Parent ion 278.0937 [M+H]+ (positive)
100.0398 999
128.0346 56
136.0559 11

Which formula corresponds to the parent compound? C13H12FN3O3. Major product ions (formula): 100.0398 C4H6NO2+. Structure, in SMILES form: Cc1ccc(-c2noc(CN3CCOC3=O)n2)cc1F. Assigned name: 3-{[3-(3-fluoro-4-methylphenyl)-1,2,4-oxadiazol-5-yl]methyl}-1,3-oxazolidin-2-one. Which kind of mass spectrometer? Bruker timsTOF Pro 2. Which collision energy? 20 eV. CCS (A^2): 160.9.
